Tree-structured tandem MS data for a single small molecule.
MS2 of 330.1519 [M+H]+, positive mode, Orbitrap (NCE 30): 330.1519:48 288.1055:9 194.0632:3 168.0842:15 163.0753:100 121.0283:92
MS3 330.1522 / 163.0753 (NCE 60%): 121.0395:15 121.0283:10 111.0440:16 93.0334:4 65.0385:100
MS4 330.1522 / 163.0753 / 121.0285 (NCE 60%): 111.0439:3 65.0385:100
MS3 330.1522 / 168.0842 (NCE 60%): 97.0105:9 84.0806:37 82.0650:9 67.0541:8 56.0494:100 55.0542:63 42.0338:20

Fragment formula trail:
C19H24NO2S+, minus C9H13NS gives C10H11O2+, minus C3H6 gives C7H5O2+
C19H24NO2S+, minus C10H10O2 gives C9H14NS+
{"formula": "C19H23NO2S", "smiles": "C1CC(c2ccsc2)CCN1C(=O)c1ccc(OC(C)C)cc1"}
